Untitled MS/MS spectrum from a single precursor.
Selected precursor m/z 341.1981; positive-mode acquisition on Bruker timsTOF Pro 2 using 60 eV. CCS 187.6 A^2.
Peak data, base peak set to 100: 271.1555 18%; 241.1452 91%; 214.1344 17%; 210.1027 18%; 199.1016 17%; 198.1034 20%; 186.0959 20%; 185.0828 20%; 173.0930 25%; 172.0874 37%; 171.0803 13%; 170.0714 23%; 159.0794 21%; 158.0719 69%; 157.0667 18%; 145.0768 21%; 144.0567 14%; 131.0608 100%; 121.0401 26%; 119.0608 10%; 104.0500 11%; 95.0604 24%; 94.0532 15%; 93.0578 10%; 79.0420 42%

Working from [M+H]+: M = 341.1981 - 1.0073 = 340.1908 Da.
Considering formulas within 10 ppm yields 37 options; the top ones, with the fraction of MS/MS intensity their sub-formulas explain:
C12H24N10S +0.6 ppm, 69%
C17H29N2O3P -2.2 ppm, 89%
C19H24N4O2 +2.6 ppm, 93%
C18H29ClN2O2 -2.7 ppm, 66%
C12H21FN10O +7.2 ppm, 87%
Given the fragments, C19H24N4O2 is the most plausible formula (+2.6 ppm; RDBE 10).
Main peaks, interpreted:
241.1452 C14H17N4+, loss of C5H8O2
198.1034 C12H12N3+, loss of C7H13NO2
185.0828 C10H9N4+, loss of C9H16O2
172.0874 C10H10N3+, loss of C9H15NO2
170.0714 C10H8N3+, loss of C9H17NO2
158.0719 C9H8N3+, loss of C10H17NO2
145.0768 C9H9N2+, loss of C10H16N2O2
95.0604 C5H7N2+, loss of C14H18N2O2
79.0420 C5H5N+, loss of C14H20N3O2
Annotation: C=CCOCC(=O)N1Cc2cnn(-c3ccncc3)c2CC(C)(C)C1, C19H24N4O2
